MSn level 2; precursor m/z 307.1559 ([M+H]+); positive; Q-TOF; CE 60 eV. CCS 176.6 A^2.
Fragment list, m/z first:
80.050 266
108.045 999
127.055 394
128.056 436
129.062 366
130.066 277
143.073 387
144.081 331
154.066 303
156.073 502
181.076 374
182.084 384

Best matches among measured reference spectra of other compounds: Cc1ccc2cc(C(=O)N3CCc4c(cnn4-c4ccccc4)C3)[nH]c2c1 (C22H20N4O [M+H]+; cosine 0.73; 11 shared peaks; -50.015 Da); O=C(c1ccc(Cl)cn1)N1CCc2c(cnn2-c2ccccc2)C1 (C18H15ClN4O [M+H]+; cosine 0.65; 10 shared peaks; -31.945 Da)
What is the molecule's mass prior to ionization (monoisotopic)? 306.1481
Which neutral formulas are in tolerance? C18H18N4O (+1.8 ppm), C8H19FN10S (-4.1 ppm), C17H23ClN2O (-4.1 ppm); 28 CHNOPSFCl formulas within 10 ppm
Formula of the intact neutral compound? C18H18N4O
The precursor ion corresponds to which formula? C18H19N4O+
What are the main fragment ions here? 182.084 C12H10N2+; 181.076 C12H9N2+; 154.066 C11H8N+; 108.045 C6H6NO+; 80.050 C5H6N+
What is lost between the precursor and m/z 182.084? C6H9N2O
Molecular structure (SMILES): Cn1cccc1C(=O)N1CCc2c(cnn2-c2ccccc2)C1
